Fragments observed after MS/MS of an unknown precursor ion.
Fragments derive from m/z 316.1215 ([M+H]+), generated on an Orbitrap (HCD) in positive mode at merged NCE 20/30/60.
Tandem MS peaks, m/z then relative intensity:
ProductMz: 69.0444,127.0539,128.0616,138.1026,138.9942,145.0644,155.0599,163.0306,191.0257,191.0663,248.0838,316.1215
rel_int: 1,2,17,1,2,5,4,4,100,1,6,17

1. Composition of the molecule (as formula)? C17H18ClN3O
2. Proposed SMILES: Clc1cccc(-c2ccc(CNCCCn3ccnc3)o2)c1
3. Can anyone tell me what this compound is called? N-{[5-(3-chlorophenyl)-2-furyl]methyl}-N-[3-(1H-imidazol-1-yl)propyl]amine
